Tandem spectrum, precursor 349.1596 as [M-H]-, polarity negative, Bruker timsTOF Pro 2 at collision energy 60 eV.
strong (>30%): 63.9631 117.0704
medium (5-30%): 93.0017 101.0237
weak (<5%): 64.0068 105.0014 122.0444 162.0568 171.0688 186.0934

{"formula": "C18H26N2O3S", "smiles": "CC(NC(=O)N1CC(C)S(=O)(=O)C(C)C1)c1cccc(C2CC2)c1", "name": "N-[1-(3-cyclopropylphenyl)ethyl]-2,6-dimethyl-1,1-dioxo-1lambda6-thiomorpholine-4-carboxamide"}
